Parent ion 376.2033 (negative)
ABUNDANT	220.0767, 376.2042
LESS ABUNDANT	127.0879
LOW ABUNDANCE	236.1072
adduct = [M-H]-
formula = C23H27N3O2
fragments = 220.0767 C15H10NO-, 127.0879 C6H11N2O-
smiles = COc1ccc(C(CNC(=O)C2CCN(C)C2)c2c[nH]c3ccccc23)cc1
instrument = Bruker timsTOF Pro 2
collision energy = stepped 20/40/60 eV
ccs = 196.6
